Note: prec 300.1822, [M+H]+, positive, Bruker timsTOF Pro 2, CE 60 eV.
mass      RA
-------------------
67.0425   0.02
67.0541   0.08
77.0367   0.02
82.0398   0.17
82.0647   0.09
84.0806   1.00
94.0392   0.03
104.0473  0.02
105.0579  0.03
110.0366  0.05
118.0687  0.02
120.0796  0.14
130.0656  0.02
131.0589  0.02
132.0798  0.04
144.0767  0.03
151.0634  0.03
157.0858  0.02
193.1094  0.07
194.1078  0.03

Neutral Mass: 299.1746
Formula: C16H21N5O
Fragments: 120.0796 C8H10N+, 84.0806 C5H10N+, 82.0647 C5H8N+, 82.0398 C3H4N3+, 67.0541 C5H7+
Rdbe: 9
Smiles: CN(CC1CCCN1C(=O)Nc1cn[nH]c1)c1ccccc1
Name: 2-{[methyl(phenyl)amino]methyl}-N-(1H-pyrazol-4-yl)pyrrolidine-1-carboxamide
